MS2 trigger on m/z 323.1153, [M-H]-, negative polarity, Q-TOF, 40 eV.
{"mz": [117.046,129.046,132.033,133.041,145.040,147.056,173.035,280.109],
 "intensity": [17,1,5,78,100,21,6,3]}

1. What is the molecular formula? C17H16N4O3
2. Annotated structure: c1(=O)[nH]c2ccccc2n1CC(=O)NC(C(N)=O)c1ccccc1
